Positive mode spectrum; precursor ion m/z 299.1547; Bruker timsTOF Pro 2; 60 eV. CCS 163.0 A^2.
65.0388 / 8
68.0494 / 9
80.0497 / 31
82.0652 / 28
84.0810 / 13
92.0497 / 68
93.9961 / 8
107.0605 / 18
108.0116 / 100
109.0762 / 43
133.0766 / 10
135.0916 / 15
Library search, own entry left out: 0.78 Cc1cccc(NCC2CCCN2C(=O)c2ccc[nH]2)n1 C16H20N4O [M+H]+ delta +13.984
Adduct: [M+H]+
Possible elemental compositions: C12H27ClN2O2S (-2.5 ppm), C13H22N4O2S (+3.6 ppm), C12H26O6S (+8.1 ppm), C17H24ClFO (-8.5 ppm), C18H22N2S (-9.9 ppm); 28 CHNOPSFCl formulas within 10 ppm
Formula: C13H22N4O2S
Interpreted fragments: 135.0916 C8H11N2+, 109.0762 C6H9N2+, 108.0116 C2H6NO2S+, 107.0605 C6H7N2+, 92.0497 C6H6N+, 84.0810 C5H10N+, 82.0652 C5H8N+, 80.0497 C5H6N+
Diagnostic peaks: 84.0810 = tetrahydropyridinium (piperidine type)
Any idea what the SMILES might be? N1(S(=O)(=O)N(C)C)CCC(Nc2cccc(C)n2)CC1
